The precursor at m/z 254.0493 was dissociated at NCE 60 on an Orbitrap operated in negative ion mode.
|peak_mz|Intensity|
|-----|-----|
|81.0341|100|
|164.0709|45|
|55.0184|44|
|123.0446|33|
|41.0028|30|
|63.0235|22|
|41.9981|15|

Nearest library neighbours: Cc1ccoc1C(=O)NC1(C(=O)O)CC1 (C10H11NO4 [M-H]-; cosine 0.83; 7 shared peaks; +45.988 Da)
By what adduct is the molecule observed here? [M-H]-
Theoretical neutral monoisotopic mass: 255.0565
Formula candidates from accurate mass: C11H13NO4S (+0.2 ppm), C11H11ClFN3O (-3.5 ppm), C8H14FNO5S (-4.3 ppm); 10 CHNOPSFCl formulas within 5 ppm
Q: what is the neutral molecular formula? C11H13NO4S
Inferred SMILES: Cc1ccoc1C(=O)NC1(C(=O)O)CCSC1
